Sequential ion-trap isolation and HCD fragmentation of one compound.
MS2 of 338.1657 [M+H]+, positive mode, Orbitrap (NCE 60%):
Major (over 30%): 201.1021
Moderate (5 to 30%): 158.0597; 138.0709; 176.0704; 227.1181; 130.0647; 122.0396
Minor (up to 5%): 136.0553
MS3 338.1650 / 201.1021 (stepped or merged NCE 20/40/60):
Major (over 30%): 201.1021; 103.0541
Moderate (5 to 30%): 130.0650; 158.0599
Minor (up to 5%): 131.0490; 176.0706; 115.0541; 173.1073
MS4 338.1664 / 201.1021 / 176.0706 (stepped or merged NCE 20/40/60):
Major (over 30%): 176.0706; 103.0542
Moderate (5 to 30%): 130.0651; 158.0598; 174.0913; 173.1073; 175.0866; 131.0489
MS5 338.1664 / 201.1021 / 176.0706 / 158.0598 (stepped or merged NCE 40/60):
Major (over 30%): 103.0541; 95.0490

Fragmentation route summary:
C20H21FN3O+, minus C8H8FN gives C12H13N2O+
Identify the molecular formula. C20H20FN3O. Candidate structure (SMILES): Cc1cc(N2CCN(c3ccc(F)cc3)CC2)nc2cc(O)ccc12.
